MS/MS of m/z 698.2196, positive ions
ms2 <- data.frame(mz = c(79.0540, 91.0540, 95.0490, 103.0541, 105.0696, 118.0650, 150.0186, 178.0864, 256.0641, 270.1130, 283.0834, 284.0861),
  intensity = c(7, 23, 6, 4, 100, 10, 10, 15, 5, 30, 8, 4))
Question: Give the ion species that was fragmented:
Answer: [M+NH4]+
Question: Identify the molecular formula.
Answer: C34H36N2O9S2
Question: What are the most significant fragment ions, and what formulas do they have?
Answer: 270.1130 C16H16NO3+; 256.0641 C11H14NO4S+; 178.0864 C10H12NO2+; 118.0650 C8H8N+; 105.0696 C8H9+; 103.0541 C8H7+; 91.0540 C7H7+; 79.0540 C6H7+
Question: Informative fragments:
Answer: 91.0540 = benzyl/tropylium
Question: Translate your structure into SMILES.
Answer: COC(=O)CN(c1ccc(CN(c2ccc(OCc3ccc(C)cc3)c(C(=O)OC)c2)S(=O)(=O)Cc2ccccc2)cc1)S(C)(=O)=O
Question: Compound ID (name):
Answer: PTP1B-IN-2
Question: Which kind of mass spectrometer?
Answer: Orbitrap ID-X
Question: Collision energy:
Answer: merged NCE 15/20/60
